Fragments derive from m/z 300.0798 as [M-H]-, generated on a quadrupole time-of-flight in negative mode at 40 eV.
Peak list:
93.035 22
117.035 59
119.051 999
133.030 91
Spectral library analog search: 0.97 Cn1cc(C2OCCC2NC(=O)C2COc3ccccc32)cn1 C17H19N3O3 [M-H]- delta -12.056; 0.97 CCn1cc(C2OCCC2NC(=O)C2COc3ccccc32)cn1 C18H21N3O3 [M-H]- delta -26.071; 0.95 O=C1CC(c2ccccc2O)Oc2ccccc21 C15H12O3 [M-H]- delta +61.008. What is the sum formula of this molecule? C17H16ClNO2. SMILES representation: Cc1ccc(Cl)cc1CNC(=O)C1COc2ccccc21.
